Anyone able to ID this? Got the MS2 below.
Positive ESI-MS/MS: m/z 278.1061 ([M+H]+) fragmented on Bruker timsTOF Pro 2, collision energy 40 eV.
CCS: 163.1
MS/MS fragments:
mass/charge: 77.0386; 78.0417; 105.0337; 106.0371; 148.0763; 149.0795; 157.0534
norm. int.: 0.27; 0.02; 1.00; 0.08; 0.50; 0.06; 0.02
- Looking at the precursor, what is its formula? C14H17ClN3O+
- Write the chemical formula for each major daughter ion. 148.0763 C9H10NO+; 105.0337 C7H5O+; 77.0386 C6H5+
- MolecularFormula: C14H16ClN3O
- Anyone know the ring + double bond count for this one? 8
- Groups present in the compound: amide, benzene ring, pyrazole, aryl chloride
- Which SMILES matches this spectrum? Cc1nn(CCNC(=O)c2ccccc2)c(C)c1Cl
